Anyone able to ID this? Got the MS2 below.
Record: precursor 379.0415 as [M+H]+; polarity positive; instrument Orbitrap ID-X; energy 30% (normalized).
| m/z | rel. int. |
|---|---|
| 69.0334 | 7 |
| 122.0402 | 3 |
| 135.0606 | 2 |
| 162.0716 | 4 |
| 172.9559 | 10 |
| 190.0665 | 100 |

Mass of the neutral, [M+H]+ basis: 379.0415 - 1.0073 = 378.0342 Da
5 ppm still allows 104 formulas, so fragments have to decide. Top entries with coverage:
C13H10ClF3N4O4 -0.1 ppm, 100%
C12H10F3N4O5P +0.4 ppm, 100%
C18H13Cl2FN2O2 +1.1 ppm, 100%
C12H11FN2O11 -1.2 ppm, 100%
Spectrum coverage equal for C18H13Cl2FN2O2 and C12H11FN2O11. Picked C18H13Cl2FN2O2, +1.1 ppm, RDBE 12.
Fragment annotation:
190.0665 C11H9FNO+, loss of C7H5Cl2NO
172.9559 C7H3Cl2O+, loss of C11H11FN2O
162.0716 C10H9FN+, loss of C8H5Cl2NO2
Q: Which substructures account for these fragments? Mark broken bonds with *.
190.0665 *CCc1coc(-c2ccc(F)cc2)n1
172.9559 *C(=O)c1cccc(Cl)c1Cl
Taken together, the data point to 2,3-dichloro-N-{2-[2-(4-fluorophenyl)-1,3-oxazol-4-yl]ethyl}benzamide (C18H13Cl2FN2O2; O=C(NCCc1coc(-c2ccc(F)cc2)n1)c1cccc(Cl)c1Cl).
